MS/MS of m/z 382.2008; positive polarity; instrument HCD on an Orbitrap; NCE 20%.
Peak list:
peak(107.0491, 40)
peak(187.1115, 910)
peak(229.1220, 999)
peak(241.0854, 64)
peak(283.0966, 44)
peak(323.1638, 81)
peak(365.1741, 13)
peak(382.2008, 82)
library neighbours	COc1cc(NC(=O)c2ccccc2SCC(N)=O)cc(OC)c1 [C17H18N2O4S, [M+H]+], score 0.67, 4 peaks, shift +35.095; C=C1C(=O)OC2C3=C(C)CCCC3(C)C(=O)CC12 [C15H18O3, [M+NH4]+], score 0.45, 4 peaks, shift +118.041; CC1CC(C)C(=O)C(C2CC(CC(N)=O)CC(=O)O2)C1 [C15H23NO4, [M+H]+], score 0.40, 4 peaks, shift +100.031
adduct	[M+NH4]+
formula	C23H24O4
precursor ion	C23H28NO4+
fragments	323.1638 C21H23O3+; 229.1220 C15H17O2+; 187.1115 C13H15O+; 107.0491 C7H7O+
rdbe	12
class	Benzenoids > Benzene and substituted derivatives > Diphenylmethanes
smiles	CC(=O)Oc1ccc(C(=C2CCCCC2)c2ccc(OC(C)=O)cc2)cc1
name	cyclofenil
